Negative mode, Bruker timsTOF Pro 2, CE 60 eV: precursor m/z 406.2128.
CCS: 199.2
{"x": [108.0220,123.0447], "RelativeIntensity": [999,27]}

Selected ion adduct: [M-H]-
State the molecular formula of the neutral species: C24H29N3O3
Notes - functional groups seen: amide; methoxy; tertiary amine; benzene ring; indole; piperazine
Translate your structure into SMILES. COc1ccc(OCCN2CCN(C(=O)CCc3c[nH]c4ccccc34)CC2)cc1
What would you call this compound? 3-(1H-indol-3-yl)-1-{4-[2-(4-methoxyphenoxy)ethyl]piperazin-1-yl}propan-1-one
